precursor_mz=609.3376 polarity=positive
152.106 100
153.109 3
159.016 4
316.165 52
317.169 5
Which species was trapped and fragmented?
[2M+Na]+
Enter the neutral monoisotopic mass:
293.1739
Top-ranked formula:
C15H23N3O3
Identify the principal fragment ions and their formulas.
159.016 C6H4N2NaO2+; 152.106 C7H15NNaO+
SMILES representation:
CCOc1ncccc1NC(=O)N1CCCC1CC(C)O
What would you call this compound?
N-(2-ethoxypyridin-3-yl)-2-(2-hydroxypropyl)pyrrolidine-1-carboxamide
Instrument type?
Bruker timsTOF Pro 2
Energy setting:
60 eV
Collision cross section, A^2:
243.4
